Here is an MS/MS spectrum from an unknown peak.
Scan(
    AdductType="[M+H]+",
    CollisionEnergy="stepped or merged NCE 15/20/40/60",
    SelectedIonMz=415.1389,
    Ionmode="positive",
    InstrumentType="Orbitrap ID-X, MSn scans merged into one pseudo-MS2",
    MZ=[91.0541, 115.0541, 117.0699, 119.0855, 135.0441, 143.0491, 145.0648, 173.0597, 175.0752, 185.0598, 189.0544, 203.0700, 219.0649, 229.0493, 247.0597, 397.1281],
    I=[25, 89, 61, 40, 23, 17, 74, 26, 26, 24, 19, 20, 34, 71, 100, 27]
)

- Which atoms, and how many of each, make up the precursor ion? C22H23O8+
- Which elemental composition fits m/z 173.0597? C11H9O2+
- Any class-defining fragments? 91.0541 = benzyl/tropylium
- Molecular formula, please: C22H22O8
- Unsaturation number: 12
- Which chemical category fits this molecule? Lignans, neolignans and related compounds > Lignan lactones > Podophyllotoxins
- What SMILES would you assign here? COc1cc(C2c3cc4c(cc3C(O)C3COC(=O)C23)OCO4)cc(OC)c1OC
- Name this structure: podophyllotoxin
